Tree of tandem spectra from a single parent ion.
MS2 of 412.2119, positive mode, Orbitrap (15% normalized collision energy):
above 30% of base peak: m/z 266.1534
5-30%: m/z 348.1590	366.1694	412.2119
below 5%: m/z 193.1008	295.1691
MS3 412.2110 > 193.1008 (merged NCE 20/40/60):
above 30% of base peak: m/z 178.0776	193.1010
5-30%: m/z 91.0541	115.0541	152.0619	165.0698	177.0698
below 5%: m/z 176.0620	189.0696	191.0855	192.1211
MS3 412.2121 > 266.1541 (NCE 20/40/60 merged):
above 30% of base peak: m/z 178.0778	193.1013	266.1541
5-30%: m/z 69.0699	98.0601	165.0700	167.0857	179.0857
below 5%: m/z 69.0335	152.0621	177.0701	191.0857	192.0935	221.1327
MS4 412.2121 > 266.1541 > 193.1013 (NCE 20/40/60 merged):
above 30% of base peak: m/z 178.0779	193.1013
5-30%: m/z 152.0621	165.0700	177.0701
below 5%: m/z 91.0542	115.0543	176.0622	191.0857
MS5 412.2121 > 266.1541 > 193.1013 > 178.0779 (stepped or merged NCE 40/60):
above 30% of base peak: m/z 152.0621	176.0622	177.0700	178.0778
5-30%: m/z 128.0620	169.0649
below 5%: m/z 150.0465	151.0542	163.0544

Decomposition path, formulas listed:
C24H30NO5+ -(C9H17NO5)-> C15H13+
C24H30NO5+ -(C6H10O4)-> C18H20NO+ -(C3H7NO)-> C15H13+ -(CH3)-> C14H10+
adduct	[M+H]+
formula	C24H29NO5
smiles	c1ccccc1-c1ccc(CC(CC(C)C(=O)OCC)NC(=O)CCC(=O)O)cc1
name	Sacubitril
